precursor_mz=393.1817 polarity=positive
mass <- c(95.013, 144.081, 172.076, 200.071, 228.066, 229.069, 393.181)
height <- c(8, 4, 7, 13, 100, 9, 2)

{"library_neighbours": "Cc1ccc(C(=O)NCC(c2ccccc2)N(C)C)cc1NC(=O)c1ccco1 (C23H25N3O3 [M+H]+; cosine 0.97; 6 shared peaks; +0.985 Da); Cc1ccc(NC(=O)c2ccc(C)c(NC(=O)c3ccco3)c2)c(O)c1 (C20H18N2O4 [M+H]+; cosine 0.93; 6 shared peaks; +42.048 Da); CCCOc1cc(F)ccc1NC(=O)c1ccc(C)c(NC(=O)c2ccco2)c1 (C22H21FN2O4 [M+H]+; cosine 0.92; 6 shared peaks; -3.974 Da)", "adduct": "[M+H]+", "neutral_mass": "392.1736", "formula": "C23H24N2O4", "groups": "amide; phenol; benzene ring; furan", "smiles": "Cc1ccc(C(=O)Nc2cc(C(C)(C)C)ccc2O)cc1NC(=O)c1ccco1", "name": "N-{5-[(5-tert-butyl-2-hydroxyphenyl)carbamoyl]-2-methylphenyl}furan-2-carboxamide", "instrument": "Bruker timsTOF Pro 2", "collision_energy": "20/40/60 eV combined", "ccs": "205.2"}
